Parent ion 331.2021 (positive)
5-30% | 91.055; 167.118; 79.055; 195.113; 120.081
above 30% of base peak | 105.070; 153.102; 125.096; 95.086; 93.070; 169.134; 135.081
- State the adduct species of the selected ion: [M+H]+
- Top-ranked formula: C19H26N2O3
- Tentative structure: COCC1(c2noc(COc3cc(C)cc(C)c3)n2)CCCCC1
- What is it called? 5-[(3,5-dimethylphenoxy)methyl]-3-[1-(methoxymethyl)cyclohexyl]-1,2,4-oxadiazole
- Instrument: Bruker timsTOF Pro 2
- Collision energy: 40 eV
- CCS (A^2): 180.7
